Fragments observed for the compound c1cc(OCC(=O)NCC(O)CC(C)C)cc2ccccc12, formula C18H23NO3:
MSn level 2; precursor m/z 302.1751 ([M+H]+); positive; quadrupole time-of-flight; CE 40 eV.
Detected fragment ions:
dominant (>30%): 127.0545 [C10H7+] 129.0702 [C10H9+] 157.0653 [C11H9O+] | intermediate (5-30%): 83.0852 [C6H11+] 112.1126 [C7H14N+] 144.0571 [C10H8O+] 145.0652 [C10H9O+] 185.0603 [C12H9O2+]
